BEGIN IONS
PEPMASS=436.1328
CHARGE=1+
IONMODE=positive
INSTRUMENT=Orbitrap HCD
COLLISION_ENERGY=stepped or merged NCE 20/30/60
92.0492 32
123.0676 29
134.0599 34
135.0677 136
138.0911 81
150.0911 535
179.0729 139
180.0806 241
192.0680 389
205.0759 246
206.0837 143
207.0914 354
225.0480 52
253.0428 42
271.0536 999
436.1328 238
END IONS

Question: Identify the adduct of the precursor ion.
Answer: [M+H]+
Question: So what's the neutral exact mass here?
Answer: 435.1253
Question: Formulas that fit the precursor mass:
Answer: C23H21N3O4S (+0.6 ppm), C18H22ClN7O2S (+2.5 ppm), C14H28Cl2FN5O3S (-4.3 ppm); 110 CHNOPSFCl formulas within 5 ppm
Question: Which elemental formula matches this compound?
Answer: C23H21N3O4S
Question: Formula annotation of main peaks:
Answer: 271.0536 C14H11N2O2S+, 207.0914 C14H11N2+, 205.0759 C14H9N2+, 180.0806 C13H10N+, 150.0911 C9H12NO+
Question: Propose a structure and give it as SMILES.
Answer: COc1ccc(C)cc1NC(=O)CN1N=C(c2ccccc2)c2ccccc2S1(=O)=O
